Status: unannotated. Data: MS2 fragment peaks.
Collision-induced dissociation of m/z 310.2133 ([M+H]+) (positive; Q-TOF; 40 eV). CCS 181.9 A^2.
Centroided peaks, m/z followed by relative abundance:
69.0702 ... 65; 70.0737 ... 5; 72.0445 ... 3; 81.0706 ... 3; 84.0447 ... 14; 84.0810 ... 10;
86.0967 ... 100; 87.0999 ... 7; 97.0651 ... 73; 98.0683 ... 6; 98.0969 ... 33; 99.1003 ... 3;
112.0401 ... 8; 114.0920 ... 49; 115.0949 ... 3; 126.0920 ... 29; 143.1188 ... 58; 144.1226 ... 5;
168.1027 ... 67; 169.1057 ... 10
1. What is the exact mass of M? 309.2052
2. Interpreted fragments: 168.1027 C9H14NO2+; 97.0651 C6H9O+; 86.0967 C5H12N+
3. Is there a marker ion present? 84.0810 = tetrahydropyridinium (piperidine type)
4. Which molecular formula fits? C16H27N3O3
5. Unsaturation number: 5
6. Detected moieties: amide; piperidine
7. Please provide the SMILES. C1CCCC1C(=O)NCCC(=O)NCC(=O)N1CCCCC1
